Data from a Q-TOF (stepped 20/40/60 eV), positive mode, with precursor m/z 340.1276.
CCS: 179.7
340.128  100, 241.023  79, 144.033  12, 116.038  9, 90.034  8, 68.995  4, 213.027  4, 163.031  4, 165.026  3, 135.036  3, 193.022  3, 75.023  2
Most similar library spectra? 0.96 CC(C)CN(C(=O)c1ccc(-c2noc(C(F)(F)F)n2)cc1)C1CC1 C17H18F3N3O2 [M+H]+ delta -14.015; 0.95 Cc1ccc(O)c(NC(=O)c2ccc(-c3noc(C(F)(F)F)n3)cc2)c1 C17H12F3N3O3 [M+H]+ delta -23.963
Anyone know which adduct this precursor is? [M+H]+
Chemical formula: C16H16F3N3O2
Major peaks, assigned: 241.023 C10H4F3N2O2+, 213.027 C9H4F3N2O+, 90.034 C6H4N+, 68.995 CF3+
Inferred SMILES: O=C(c1ccc(-c2noc(C(F)(F)F)n2)cc1)N1CCCCCC1
